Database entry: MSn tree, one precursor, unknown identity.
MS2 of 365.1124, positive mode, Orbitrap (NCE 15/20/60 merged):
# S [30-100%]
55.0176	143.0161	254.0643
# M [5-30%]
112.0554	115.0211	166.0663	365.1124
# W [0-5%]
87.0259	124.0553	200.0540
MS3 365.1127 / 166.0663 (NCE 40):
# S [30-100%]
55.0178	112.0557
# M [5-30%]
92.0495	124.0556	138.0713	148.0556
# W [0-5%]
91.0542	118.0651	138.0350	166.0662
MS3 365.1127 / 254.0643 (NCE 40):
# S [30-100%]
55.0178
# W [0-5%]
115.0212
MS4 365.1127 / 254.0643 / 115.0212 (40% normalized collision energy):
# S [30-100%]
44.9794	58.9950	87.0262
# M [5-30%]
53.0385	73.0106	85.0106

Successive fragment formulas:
C18H19F2N2O2S+, minus C9H10FNOS gives C9H9FNO+
C18H19F2N2O2S+, minus C6H6FN gives C12H13FNO2S+, minus C7H6FNO gives C5H7OS+
- Which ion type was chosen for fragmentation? [M+H]+
- Elemental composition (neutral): C18H18F2N2O2S
- Top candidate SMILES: O=C(CCSCCC(=O)Nc1cccc(F)c1)Nc1cccc(F)c1
